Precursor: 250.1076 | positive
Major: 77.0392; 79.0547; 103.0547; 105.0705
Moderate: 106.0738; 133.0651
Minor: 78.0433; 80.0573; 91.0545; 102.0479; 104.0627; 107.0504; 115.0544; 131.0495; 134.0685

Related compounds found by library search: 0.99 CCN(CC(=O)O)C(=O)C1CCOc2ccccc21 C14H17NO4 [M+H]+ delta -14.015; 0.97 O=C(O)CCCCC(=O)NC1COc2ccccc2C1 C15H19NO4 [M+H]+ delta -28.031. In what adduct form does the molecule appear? [M+H]+. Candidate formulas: C13H15NO4 (+0.9 ppm), C7H16N5O3P (+5.0 ppm), C14H16FNS (+6.3 ppm), C11H20FNS2 (-7.2 ppm); 10 CHNOPSFCl formulas within 10 ppm. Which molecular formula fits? C13H15NO4. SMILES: N(CCC(=O)O)C(=O)C1CCOc2ccccc21. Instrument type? Bruker timsTOF Pro 2. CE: 60 eV. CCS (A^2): 153.8.
